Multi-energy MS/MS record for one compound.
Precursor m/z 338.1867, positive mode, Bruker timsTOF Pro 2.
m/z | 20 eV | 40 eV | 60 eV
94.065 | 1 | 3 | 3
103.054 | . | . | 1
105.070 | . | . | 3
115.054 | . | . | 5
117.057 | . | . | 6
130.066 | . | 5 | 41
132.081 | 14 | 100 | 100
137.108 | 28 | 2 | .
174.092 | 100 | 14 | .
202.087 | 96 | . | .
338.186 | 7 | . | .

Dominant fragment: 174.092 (C11H12NO+) at low energy, 132.081 (C9H10N+) at high energy.
{"adduct": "[M+H]+", "fragments": "202.087 C12H12NO2+, 174.092 C11H12NO+, 137.108 C8H13N2+, 132.081 C9H10N+, 130.066 C9H8N+", "formula": "C20H23N3O2", "smiles": "CC(=O)N1Cc2ccccc2CC1C(=O)N(C)CCc1ccccn1"}
